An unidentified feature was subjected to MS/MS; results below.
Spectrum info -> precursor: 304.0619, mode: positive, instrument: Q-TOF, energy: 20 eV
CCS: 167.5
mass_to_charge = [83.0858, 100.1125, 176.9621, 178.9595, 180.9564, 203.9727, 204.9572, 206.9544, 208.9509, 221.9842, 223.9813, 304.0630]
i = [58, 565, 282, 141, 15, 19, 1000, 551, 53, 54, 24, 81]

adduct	[M+H]+
neutral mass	303.0541
precursor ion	C12H16Cl2N3O2+
fragments	204.9572 C6H3Cl2N2O2+, 176.9621 C5H3Cl2N2O+, 100.1125 C6H14N+
formula	C12H15Cl2N3O2
rdbe	6
smiles	O=C(Cn1ncc(Cl)c(Cl)c1=O)NC1CCCCC1
